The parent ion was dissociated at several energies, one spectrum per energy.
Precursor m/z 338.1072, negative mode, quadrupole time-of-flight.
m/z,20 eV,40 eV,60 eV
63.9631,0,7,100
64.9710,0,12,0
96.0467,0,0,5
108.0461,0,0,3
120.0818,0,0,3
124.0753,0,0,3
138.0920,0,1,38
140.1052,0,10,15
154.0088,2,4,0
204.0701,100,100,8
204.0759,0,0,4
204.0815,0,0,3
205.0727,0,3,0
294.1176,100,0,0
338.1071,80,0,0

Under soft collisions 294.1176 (C15H20NO3S-) leads; under hard collisions 63.9631 (O2S-) leads.
{"adduct": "[M-H]-", "fragments": "294.1176 C15H20NO3S-; 204.0701 C8H14NO3S-; 140.1052 C8H14NO-; 138.0920 C8H12NO-; 64.9710 HO2S-; 63.9631 O2S-", "formula": "C16H21NO5S", "smiles": "Cc1ccc(S(=O)(=O)N2CC3(CCC3)OCC2C)cc1C(=O)O", "name": "2-methyl-5-({7-methyl-5-oxa-8-azaspiro[3.5]nonan-8-yl}sulfonyl)benzoic acid"}
